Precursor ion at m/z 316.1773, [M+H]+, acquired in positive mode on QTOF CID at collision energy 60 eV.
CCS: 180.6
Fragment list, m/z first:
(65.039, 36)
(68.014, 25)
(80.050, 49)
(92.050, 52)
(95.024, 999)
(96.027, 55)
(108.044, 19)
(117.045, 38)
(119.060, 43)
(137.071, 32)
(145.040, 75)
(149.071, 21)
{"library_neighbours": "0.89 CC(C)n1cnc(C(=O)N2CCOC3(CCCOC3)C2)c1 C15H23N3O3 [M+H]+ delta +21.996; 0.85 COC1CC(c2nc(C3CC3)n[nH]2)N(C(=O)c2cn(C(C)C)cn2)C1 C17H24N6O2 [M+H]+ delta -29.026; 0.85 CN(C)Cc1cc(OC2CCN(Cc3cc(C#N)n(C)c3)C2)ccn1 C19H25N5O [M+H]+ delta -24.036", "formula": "C16H21N5O2", "fragments": "145.040 C8H5N2O+; 119.060 C7H7N2+; 117.045 C7H5N2+; 95.024 C4H3N2O+; 92.050 C6H6N+", "smiles": "CC(C)Cn1cc(C(=O)N2CCc3c(ncn(C)c3=O)C2)cn1"}
